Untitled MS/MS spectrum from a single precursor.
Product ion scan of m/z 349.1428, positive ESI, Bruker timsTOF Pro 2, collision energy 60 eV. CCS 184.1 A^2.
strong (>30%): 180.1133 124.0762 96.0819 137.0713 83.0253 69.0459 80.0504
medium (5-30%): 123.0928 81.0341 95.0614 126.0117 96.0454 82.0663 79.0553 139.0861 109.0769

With [M+H]+ as the ion type, we get M = 349.1428 - 1.0073 = 348.1355.
formula_candidates=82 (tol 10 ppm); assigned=C17H21ClN4O2; error=+0.6 ppm; rdbe=9
Interpreting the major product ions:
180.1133 C9H14N3O+, loss of C8H8ClNO
137.0713 C7H9N2O+, loss of C10H13ClN2O
124.0762 C7H10NO+, loss of C10H12ClN3O
123.0928 C7H11N2+, loss of C10H11ClN2O2
96.0819 C6H10N+, loss of C11H12ClN3O2
83.0253 C3H3N2O+, loss of C14H19ClN2O
81.0341 C5H5O+, loss of C12H17ClN4O
80.0504 C5H6N+, loss of C12H16ClN3O2
69.0459 C3H5N2+, loss of C14H17ClN2O2
Record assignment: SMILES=Cc1noc(C2CCCN(CCC(=O)Nc3ccc(Cl)cc3)C2)n1; formula=C17H21ClN4O2
